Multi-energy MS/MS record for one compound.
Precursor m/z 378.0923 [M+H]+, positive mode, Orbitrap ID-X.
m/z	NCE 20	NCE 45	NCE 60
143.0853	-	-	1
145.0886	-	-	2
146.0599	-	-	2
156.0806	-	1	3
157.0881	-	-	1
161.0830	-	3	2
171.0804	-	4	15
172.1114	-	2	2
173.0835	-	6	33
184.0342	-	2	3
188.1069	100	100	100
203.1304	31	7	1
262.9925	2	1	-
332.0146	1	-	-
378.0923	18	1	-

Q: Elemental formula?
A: C19H20ClNO3S
Q: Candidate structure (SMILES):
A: COc1cccc2c1N(S(=O)(=O)c1ccc(Cl)cc1)C(C)(C)C=C2C
